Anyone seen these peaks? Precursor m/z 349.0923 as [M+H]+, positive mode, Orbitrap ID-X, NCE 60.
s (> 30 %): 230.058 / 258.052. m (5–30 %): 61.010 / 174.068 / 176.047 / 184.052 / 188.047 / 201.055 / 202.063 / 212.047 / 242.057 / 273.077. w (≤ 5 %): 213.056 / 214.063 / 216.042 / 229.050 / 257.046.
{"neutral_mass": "348.0845", "precursor_ion": "C17H17O8+", "fragments": "258.052 C14H10O5+; 242.057 C14H10O4+; 230.058 C13H10O4+", "formula": "C17H16O8", "rdbe": "10", "class": "Diphenylethers", "groups": "carboxylic acid; ester; phenol; methoxy; benzene ring", "smiles": "COC(=O)c1c(O)cc(C)cc1Oc1c(OC)cc(O)cc1C(=O)O"}
